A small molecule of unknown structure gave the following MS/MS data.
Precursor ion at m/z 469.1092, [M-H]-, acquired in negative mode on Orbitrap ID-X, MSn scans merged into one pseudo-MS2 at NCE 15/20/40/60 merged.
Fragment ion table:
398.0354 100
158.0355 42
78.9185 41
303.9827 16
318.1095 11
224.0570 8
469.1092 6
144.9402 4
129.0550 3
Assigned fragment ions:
398.0354 C16H13BrN7O-; 303.9827 C11H7BrN5O-; 78.9185 Br-
Which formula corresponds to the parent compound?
C20H23BrN8O
Which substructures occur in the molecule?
aniline nitrogen, urea, benzene ring, pyrrolidine, imidazole, pyrimidine, aryl bromide
Output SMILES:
O=C(Nc1cccc(Nc2ncc(Br)c(NCCc3cnc[nH]3)n2)c1)N1CCCC1
